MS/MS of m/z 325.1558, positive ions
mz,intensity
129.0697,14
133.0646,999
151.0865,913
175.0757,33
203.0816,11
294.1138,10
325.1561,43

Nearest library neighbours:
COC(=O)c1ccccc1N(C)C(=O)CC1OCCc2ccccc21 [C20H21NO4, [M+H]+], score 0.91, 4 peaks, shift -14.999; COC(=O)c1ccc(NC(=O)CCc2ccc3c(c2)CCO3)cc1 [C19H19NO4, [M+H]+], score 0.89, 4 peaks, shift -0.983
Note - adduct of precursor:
[M+H]+
Which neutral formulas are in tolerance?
C14H23F3N2OS (+0.6 ppm), C12H20N8OS (+1.4 ppm), C9H21FN8O2S (-2.2 ppm), C18H25ClO3 (-2.2 ppm), C19H20N2O3 (+3.5 ppm); 21 CHNOPSFCl formulas within 5 ppm
Determine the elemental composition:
C19H20N2O3
Any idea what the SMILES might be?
CNC(=O)c1cccc(NC(=O)CC2OCCc3ccccc32)c1
Instrument:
Orbitrap ID-X
CE:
NCE 15
